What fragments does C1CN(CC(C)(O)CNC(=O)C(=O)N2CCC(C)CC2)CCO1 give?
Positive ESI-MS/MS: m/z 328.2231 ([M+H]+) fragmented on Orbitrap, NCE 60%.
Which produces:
| m/z (Th) | Intensity | annotation |
| ---: | ---: | ---: |
| 55.0540 | 43 | C4H7+ |
| 70.0648 | 11 | C4H8N+ |
| 83.0852 | 22 | C6H11+ |
| 100.0753 | 69 | C5H10NO+ |
| 112.1117 | 18 | C7H14N+ |
| 126.0909 | 52 | C7H12NO+ |
| 140.1066 | 100 | C8H14NO+ |
| 183.1126 | 11 | C9H15N2O2+ |
